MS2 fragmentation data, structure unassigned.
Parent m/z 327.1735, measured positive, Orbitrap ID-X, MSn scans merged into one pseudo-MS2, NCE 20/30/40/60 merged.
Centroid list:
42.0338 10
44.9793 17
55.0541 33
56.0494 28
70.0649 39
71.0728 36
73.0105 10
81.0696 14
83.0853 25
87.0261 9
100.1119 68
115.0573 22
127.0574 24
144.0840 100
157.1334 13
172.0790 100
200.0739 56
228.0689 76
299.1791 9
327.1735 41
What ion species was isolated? [M+H]+. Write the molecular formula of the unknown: C16H26N2O3S. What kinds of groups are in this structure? amide; imide; thioether. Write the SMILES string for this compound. CCC1SC(CC)C(=O)N(CC(=O)NC2CCCCC2)C1=O.
